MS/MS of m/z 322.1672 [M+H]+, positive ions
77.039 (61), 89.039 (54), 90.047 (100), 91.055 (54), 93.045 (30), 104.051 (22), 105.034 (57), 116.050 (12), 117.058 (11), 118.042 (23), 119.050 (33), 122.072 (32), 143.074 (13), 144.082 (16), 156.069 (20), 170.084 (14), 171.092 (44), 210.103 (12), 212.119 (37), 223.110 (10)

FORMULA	C18H19N5O
DIAGNOSTIC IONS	105.034 = benzoyl; 91.055 = benzyl/tropylium; 77.039 = phenyl
SMILES	Cc1cnn(Cc2ccc(C(=O)Nc3cc4n(n3)CCC4)cc2)c1
INSTRUMENT	Bruker timsTOF Pro 2
COLLISION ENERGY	60 eV
CCS	188.9
